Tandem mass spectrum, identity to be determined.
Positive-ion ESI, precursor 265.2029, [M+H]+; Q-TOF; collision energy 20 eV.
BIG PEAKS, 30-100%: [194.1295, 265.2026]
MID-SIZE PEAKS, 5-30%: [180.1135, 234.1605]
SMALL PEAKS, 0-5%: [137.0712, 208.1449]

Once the [M+H]+ adduct is accounted for, M = 265.2029 - 1.0073 = 264.1956 Da.
Within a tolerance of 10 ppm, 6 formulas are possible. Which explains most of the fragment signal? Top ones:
C11H25FN4O2 -2.0 ppm, 0%
C14H24N4O +2.3 ppm, 100%
C12H29N2O2P -3.9 ppm, 0%
C13H28O5 +7.4 ppm, 0%
C7H21FN10 +8.2 ppm, 0%
With C14H24N4O, the peak at m/z 234.1605 becomes C13H20N3O+; with C13H28O5 it stays unassigned.
Most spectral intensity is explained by C14H24N4O; it sits at +2.3 ppm with RDBE 5.
Which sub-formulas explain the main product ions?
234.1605 C13H20N3O+, loss of methylamine (CH5N)
194.1295 C10H16N3O+, loss of C4H9N
180.1135 C9H14N3O+, loss of C5H11N
The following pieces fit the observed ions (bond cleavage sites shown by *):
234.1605 *CCN(CC(*)(C)C)C(=O)c1ccn(C(C)C)n1
194.1295 *CCN(C*)C(=O)c1ccn(C(C)C)n1
So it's CC(C)n1ccc(C(=O)N2CCN(C)C(C)(C)C2)n1, which fits C14H24N4O.
